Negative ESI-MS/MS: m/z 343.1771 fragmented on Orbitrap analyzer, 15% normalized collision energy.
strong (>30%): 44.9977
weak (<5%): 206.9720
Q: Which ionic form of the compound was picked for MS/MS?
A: [M+HCOO]-
Q: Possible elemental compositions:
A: C17H30S2 (0.0 ppm), C17H22N4O (-1.6 ppm), C12H22F4N4 (+2.8 ppm), C14H28F2O2S (+3.7 ppm); 9 CHNOPSFCl formulas within 5 ppm
Q: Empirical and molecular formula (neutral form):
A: C17H22N4O
Q: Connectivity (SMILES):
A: CCC(=O)NCc1cccc(-n2cc(C3CCCC3)nn2)c1
Q: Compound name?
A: N-{[3-(4-cyclopentyl-1H-1,2,3-triazol-1-yl)phenyl]methyl}propanamide
